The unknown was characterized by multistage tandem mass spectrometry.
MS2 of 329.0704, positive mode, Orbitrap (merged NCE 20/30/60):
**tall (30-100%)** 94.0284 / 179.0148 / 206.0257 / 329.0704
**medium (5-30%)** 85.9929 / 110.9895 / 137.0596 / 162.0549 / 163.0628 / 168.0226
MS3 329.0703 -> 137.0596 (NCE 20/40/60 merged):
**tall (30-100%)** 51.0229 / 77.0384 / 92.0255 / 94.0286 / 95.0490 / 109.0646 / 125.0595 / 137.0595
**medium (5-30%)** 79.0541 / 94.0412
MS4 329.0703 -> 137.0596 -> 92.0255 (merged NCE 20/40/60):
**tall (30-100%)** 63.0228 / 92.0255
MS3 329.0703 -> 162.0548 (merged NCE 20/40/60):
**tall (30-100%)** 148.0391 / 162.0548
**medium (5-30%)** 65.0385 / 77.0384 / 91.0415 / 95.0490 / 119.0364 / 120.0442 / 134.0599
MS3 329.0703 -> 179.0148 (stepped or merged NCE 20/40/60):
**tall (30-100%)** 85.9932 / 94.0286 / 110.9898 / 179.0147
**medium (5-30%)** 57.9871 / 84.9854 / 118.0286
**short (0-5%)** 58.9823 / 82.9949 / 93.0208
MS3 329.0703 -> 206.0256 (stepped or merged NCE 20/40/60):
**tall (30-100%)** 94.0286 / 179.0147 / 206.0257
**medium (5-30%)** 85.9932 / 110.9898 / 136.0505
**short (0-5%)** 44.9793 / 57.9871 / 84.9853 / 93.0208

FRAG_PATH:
C15H13N4O3S+ -(C7H4N4OS)-> C8H9O2+ -(C2H5O)-> C6H4O+
C15H13N4O3S+ -(C7H7O2)-> C8H6N4OS+
Q: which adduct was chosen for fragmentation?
[M+H]+
Elemental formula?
C15H12N4O3S
Q: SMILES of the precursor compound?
COc1cccc(OCc2nn3c(-c4ccco4)nnc3s2)c1
